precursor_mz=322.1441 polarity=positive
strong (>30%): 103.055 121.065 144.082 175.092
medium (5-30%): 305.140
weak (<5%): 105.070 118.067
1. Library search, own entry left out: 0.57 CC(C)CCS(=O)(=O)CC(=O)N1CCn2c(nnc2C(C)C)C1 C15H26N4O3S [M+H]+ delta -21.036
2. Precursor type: [M+H]+
3. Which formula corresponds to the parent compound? C20H19NO3
4. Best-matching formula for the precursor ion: C20H20NO3+
5. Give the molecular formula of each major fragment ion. 103.055 C8H7+
6. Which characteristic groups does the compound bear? amide; benzene ring
7. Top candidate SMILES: Cc1ccc(C)c(NC(=O)c2cc(=O)c3cc(C)cc(C)c3o2)c1
8. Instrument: Bruker timsTOF Pro 2
9. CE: 40 eV
10. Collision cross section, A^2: 173.4
